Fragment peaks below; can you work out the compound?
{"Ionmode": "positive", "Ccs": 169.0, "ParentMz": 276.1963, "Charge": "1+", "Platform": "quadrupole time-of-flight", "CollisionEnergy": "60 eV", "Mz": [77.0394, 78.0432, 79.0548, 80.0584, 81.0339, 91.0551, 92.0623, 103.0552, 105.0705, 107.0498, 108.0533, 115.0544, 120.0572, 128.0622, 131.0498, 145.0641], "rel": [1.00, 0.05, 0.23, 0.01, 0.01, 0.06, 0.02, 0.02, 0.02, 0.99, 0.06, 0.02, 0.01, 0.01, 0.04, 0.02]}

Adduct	[M+H]+
Formula	C17H25NO2
Rdbe	6
Smiles	Oc1cccc(CN(CC2CC2)CC(O)C2CCC2)c1
